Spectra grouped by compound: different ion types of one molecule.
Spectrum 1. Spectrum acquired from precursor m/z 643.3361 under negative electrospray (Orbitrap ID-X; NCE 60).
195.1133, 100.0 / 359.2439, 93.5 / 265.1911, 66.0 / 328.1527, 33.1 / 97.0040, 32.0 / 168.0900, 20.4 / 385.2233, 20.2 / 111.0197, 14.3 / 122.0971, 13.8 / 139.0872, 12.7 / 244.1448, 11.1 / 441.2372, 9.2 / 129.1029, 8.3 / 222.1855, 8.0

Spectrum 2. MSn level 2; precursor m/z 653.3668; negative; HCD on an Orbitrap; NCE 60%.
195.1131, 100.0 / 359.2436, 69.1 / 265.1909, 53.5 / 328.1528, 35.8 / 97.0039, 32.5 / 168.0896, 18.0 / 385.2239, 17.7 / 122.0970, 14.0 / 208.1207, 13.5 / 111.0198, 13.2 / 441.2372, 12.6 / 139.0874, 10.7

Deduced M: 608.3667 from 643.3361 as [M+Cl]-; 608.3686 from 653.3668 as [M+HCOO]-.
Question: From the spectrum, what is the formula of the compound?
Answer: C33H48N6O5
Question: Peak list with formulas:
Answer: from the [M+Cl]- precursor, 359.2439 C20H31N4O2-; 244.1448 C14H18N3O-; 139.0872 C7H11N2O-; 122.0971 C8H12N-; 111.0197 C4H3N2O2-
Question: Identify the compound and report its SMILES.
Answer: CCC(C)C(NC(=O)C(CC1CCCCC1)NC(=O)c1ccno1)C(=O)NCc1cccc(C(=O)N2CCC(CN)CC2)c1
